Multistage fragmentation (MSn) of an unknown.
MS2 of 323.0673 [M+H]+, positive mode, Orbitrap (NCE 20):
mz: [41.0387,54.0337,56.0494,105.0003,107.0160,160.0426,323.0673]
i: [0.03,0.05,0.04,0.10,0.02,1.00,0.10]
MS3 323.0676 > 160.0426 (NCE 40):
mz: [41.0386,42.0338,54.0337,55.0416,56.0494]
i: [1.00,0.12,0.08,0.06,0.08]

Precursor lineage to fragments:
C12H14F3N2O3S+ -(C6H4F3NO)-> C6H10NO2S+
- Molecular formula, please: C12H13F3N2O3S
- What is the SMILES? O=S(=O)(C1CC1)N1CC(Oc2ccnc(C(F)(F)F)c2)C1
